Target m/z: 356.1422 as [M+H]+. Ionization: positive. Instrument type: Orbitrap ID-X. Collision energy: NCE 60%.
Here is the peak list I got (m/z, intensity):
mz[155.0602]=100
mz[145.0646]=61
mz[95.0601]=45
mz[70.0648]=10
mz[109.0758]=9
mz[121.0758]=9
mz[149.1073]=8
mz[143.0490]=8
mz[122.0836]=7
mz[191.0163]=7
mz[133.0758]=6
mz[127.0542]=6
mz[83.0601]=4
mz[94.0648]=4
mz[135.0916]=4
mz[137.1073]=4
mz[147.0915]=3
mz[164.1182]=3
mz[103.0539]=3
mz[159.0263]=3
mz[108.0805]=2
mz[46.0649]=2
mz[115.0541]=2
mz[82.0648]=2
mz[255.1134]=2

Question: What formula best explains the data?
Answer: C19H21N3O2S
Question: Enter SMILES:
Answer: Cn1cc(C2CCCN(S(=O)(=O)c3cccc4ccccc34)C2)cn1
